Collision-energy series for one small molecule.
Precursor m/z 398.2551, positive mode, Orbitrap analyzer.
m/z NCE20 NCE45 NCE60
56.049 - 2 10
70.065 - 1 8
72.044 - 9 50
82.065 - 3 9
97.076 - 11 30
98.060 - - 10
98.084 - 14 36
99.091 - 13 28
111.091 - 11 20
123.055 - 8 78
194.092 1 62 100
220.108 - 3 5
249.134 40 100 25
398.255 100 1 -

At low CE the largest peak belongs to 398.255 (C22H32N5O2+); by high CE, 194.092 (C9H12N3O2+) is largest.
Which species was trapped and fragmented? [M+H]+. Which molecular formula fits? C22H31N5O2. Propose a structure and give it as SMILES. CCCCN(C(=O)Cn1nc(C(=O)N2CCN(C)CC2)cc1C)c1ccccc1.
